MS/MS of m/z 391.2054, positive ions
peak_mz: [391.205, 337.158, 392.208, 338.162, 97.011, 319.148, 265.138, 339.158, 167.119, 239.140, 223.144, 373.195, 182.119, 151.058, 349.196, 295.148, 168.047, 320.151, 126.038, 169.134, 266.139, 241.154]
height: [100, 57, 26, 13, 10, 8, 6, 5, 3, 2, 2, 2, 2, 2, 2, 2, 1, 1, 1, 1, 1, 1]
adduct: [M+H]+
neutral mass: 390.1977
formula: C21H30N2O3S
precursor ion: C21H31N2O3S+
fragments: 337.158 C17H25N2O3S+, 319.148 C17H23N2O2S+, 265.138 C14H21N2OS+, 97.011 C5H5S+
smiles: CC(=O)N(Cc1ccsc1)C1CC12CCN(C(=O)CCOCC1CC1)CC2
instrument: Bruker timsTOF Pro 2
collision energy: 20 eV
ccs: 196.9
